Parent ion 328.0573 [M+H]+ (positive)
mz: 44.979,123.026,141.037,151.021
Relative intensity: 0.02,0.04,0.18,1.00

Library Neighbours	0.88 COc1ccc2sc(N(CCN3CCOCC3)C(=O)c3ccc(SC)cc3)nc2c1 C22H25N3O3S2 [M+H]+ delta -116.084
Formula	C16H13N3OS2
Smiles	CSc1cccc(C(=O)Nc2nc(-c3ccccn3)cs2)c1
Instrument	Orbitrap ID-X
Collision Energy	45% (normalized)
